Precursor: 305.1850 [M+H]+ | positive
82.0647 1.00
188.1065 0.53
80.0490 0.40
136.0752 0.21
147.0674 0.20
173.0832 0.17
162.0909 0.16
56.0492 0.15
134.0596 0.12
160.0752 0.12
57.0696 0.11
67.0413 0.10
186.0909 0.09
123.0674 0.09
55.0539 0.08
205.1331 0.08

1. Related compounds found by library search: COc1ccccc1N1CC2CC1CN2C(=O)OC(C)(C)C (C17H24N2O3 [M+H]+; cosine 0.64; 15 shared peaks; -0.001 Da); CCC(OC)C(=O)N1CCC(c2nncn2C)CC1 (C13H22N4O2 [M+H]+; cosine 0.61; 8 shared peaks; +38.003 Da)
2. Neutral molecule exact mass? 304.1787
3. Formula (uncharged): C17H24N2O3
4. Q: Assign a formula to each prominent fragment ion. 188.1065 C12H14NO+; 147.0674 C9H9NO+; 136.0752 C8H10NO+; 82.0647 C5H8N+; 80.0490 C5H6N+
5. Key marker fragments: 57.0696 = butyl cation
6. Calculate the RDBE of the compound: 7
7. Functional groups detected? methoxy; aniline nitrogen; carbamate; benzene ring; piperazine; pyrrolidine
8. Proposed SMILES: COc1cccc(N2CC3CC2CN3C(=O)OC(C)(C)C)c1
9. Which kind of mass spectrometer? Orbitrap ID-X
10. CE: NCE 60%
